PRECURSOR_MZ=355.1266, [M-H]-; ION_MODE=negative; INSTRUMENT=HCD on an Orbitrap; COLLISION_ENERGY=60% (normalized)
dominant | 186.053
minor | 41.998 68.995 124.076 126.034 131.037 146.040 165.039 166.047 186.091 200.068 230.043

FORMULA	C17H19F3N2O3
SMILES	C1CCC(CC(=O)O)CN1C(=O)c1cc(C2CC2)nc(C(F)(F)F)c1
